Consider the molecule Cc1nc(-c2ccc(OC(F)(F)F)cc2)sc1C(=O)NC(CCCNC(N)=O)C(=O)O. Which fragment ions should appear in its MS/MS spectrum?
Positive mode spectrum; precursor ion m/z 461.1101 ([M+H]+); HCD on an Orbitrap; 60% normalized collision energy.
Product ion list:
329.0204 60
286.0140 616
285.0302 27
260.0340 49
258.0188 999
216.9925 212
204.9926 98
188.0318 34
70.9946 611
70.0647 150
44.9791 68
